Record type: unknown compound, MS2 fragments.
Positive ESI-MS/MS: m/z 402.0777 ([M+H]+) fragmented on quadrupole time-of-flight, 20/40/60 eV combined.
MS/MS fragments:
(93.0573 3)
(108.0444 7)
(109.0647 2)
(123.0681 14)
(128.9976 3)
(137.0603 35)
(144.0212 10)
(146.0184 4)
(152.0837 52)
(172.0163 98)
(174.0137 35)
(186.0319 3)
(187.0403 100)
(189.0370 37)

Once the [M+H]+ adduct is accounted for, M = 402.0777 - 1.0073 = 401.0704 Da.
Elemental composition C17H20ClNO6S (+1.1 ppm, RDBE 8), picked from 204 formulas within 10 ppm.
Fragment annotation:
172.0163 C7H7ClNO2+, loss of C10H14O4S
144.0212 C6H7ClNO+, loss of C11H14O5S
137.0603 C8H9O2+, loss of C9H12ClNO4S
123.0681 C7H9NO+, loss of C10H12ClO5S
Everything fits COc1cc(S(=O)(=O)Nc2cc(OC)c(Cl)cc2OC)c(OC)cc1C, a C17H20ClNO6S molecule.
